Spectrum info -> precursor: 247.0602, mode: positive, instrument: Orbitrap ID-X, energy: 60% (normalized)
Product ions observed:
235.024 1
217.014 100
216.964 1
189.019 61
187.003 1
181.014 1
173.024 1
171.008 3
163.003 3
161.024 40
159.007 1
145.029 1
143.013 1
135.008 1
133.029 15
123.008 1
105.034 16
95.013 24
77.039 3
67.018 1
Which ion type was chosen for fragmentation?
[M+H]+
Which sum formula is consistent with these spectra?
C13H10O5
Any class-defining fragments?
77.039 = phenyl
Molecule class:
Furanocoumarins
Biosynthetic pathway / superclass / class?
Shikimates and Phenylpropanoids > Coumarins > Furocoumarins
Structure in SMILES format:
COc1c2ccoc2c(OC)c2oc(=O)ccc12
What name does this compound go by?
Isopimpinellin
Which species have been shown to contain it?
Apium graveolens, Toddalia asiatica and others
